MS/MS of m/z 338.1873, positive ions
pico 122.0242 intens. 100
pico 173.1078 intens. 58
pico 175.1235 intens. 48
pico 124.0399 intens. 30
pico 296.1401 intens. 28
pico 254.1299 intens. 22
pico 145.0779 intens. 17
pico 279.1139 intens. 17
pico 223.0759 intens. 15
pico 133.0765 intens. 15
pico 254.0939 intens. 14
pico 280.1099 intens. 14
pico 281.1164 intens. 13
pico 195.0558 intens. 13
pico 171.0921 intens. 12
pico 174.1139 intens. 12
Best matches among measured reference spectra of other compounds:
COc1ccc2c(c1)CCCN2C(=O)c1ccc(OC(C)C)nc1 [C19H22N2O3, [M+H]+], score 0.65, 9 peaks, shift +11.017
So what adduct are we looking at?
[M+H]+
Suggest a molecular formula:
C20H23N3O2
Annotated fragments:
175.1235 C11H15N2+, 173.1078 C11H13N2+, 122.0242 C6H4NO2+
Ring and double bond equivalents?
11
Propose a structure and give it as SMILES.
CC(C)Oc1ccc(C(=O)N2CCN(C3CC3)c3ccccc32)cn1
Instrument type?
Bruker timsTOF Pro 2
Collision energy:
40 eV
CCS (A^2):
186.9
